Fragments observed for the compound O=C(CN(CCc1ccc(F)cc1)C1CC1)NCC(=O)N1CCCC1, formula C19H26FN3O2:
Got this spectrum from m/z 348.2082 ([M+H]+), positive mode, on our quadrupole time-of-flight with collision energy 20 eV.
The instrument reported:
strong (>30%): 169.1343
medium (5-30%): 192.1190 220.1137 348.2086
weak (<5%): 123.0611 152.0874 249.1399 277.1346
CCS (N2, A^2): 187.0
